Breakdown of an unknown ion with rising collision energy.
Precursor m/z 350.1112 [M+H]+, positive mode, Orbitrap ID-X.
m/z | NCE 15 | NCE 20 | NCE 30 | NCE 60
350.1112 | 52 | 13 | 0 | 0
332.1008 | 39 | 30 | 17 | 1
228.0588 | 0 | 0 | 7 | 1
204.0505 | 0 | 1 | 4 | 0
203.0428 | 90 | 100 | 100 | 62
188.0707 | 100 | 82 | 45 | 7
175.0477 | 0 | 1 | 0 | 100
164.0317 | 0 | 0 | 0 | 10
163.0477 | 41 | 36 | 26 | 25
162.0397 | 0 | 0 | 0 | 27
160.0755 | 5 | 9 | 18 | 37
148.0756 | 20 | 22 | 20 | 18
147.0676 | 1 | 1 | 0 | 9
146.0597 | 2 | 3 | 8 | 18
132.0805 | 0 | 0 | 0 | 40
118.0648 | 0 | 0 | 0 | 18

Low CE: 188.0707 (C11H10NO2+) most intense. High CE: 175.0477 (C7H6F3N2+) most intense.
{"fragments": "332.1008 C17H13F3N3O+, 203.0428 C8H6F3N2O+, 188.0707 C11H10NO2+, 175.0477 C7H6F3N2+, 163.0477 C6H6F3N2+, 162.0397 C6H5F3N2+, 160.0755 C10H10NO+, 148.0756 C9H10NO+", "formula": "C17H14F3N3O2", "smiles": "Cn1ccc2c(OCC(=O)Nc3ccc(C(F)(F)F)cn3)cccc21", "name": "EiM08-38356"}
